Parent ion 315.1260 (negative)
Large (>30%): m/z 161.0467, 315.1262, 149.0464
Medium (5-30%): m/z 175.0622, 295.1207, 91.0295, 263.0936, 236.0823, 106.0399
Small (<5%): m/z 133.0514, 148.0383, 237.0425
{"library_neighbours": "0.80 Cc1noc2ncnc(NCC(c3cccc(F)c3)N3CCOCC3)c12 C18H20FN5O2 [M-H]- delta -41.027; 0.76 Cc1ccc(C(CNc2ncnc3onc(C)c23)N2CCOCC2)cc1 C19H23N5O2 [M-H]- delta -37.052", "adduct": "[M-H]-", "candidate_formulas": "C16H17FN4O2 (-0.9 ppm), C9H22FN4O5P (+6.6 ppm), C13H21ClN4O3 (+9.7 ppm); 46 CHNOPSFCl formulas within 10 ppm", "formula": "C16H17FN4O2", "fragments": "295.1207 C16H15N4O2-; 263.0936 C15H11N4O-; 175.0622 C8H7N4O-; 161.0467 C7H5N4O-; 149.0464 C6H5N4O-; 133.0514 C6H5N4-; 106.0399 C5H4N3-", "neutral_losses": "FH (hydrogen fluoride) to 295.1207", "smiles": "COC(c1ccccc1F)C(C)Nc1ncnc2onc(C)c12", "instrument": "Bruker timsTOF Pro 2", "collision_energy": "20/40/60 eV combined", "ccs": "177.7"}
